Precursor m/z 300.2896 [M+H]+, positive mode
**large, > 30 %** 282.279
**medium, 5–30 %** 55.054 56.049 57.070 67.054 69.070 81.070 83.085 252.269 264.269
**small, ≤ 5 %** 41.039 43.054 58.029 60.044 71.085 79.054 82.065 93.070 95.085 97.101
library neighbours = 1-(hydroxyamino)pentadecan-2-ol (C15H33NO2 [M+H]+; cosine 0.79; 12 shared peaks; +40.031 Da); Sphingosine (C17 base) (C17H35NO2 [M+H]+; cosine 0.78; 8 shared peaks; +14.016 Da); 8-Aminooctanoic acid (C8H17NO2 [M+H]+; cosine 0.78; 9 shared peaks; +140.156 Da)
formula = C18H37NO2
diagnostic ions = 264.269 = d18:1 sphingoid base; 57.070 = butyl cation
np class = Fatty acids > Sphingolipids > Sphingoid bases
smiles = CCCCCCCCCCCCCC=CC(O)C(N)CO
name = sphingosine
instrument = Orbitrap ID-X, MSn scans merged into one pseudo-MS2
collision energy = merged NCE 15/20/40/60
